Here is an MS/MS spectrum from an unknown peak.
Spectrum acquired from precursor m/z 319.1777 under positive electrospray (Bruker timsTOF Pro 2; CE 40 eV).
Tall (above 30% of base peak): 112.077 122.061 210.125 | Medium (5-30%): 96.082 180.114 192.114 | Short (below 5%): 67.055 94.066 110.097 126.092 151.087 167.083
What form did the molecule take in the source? [M+H]+. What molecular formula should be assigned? C16H22N4O3. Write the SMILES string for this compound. Cc1noc(CC2(O)CCCN(Cc3ncc(C4CC4)o3)C2)n1.
